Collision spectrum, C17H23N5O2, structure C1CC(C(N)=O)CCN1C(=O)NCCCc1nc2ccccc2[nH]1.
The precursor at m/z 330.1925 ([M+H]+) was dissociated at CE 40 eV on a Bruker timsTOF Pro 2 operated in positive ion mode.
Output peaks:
strong (>30%): 159.092 [C10H11N2+] 202.098 [C11H12N3O+]
medium (5-30%): 112.076 [C6H10NO+] 129.103 [C6H13N2O+]
weak (<5%): 84.081 [C5H10N+] 131.061 [C8H7N2+]
CCS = 179.7
